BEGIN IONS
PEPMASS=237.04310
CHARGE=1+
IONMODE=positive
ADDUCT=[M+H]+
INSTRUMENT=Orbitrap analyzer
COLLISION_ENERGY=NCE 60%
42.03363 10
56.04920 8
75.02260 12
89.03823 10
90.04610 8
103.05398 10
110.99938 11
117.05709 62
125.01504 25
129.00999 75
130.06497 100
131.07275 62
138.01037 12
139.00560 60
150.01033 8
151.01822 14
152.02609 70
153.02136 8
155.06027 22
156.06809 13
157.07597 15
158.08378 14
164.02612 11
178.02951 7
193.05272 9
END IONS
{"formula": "C11H9ClN2O2", "smiles": "Cc1c(C(=O)O)cnn1-c1cccc(Cl)c1"}
